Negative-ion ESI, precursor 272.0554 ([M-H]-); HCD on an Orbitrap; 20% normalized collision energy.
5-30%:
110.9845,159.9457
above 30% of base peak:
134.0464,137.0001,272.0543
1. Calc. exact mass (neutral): 273.0627
2. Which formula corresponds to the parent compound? C8H12N5O4P
3. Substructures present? imidazole; pyrimidine
4. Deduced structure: Nc1ncnc2c1ncn2CCOCP(=O)(O)O
5. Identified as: Adefovir
